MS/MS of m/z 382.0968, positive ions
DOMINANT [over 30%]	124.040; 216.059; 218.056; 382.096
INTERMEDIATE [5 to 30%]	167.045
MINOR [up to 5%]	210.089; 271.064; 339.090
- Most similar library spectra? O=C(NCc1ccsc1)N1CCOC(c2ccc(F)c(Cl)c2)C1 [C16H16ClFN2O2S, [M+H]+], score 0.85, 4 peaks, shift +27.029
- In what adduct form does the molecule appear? [M+H]+
- Neutral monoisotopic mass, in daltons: 381.0892
- What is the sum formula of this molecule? C17H17ClFN3O4
- Anyone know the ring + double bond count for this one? 10
- Elucidated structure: NC(=O)c1ccc(CNC(=O)N2CCOC(c3ccc(F)c(Cl)c3)C2)o1
- MS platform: Bruker timsTOF Pro 2
- CE: 20 eV
- CCS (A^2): 179.4
